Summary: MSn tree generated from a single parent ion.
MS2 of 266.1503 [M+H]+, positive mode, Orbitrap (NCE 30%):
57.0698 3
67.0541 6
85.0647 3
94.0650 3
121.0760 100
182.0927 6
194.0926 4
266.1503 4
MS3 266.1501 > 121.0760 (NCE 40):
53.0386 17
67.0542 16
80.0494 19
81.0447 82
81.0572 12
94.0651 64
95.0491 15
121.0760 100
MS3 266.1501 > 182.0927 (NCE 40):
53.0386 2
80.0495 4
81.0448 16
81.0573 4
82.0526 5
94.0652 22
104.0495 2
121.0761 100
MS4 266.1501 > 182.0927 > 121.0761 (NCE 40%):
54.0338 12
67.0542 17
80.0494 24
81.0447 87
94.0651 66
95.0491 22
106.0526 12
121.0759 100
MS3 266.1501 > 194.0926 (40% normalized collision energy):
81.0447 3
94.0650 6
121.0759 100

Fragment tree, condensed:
C13H20N3O3+ -(C6H11NO3)-> C7H9N2+
C13H20N3O3+ -(C5H8O)-> C8H12N3O2+ -(CH3NO2)-> C7H9N2+
C13H20N3O3+ -(C4H8O)-> C9H12N3O2+
- From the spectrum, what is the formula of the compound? C13H19N3O3
- Structure, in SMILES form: O=C(NOC1CCOCC1)C1CCCc2ccnn21
